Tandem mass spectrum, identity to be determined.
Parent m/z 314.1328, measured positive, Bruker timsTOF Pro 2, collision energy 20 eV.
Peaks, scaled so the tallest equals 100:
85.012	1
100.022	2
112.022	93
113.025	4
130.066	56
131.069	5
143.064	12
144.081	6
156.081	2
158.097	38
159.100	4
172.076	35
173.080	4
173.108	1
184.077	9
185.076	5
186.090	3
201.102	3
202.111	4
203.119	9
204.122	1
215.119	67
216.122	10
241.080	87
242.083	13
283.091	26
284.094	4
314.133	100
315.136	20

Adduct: [M+H]+
Formula: C17H19N3OS
Smiles: Cc1ncsc1CN(C)C(=O)CCc1c[nH]c2ccccc12
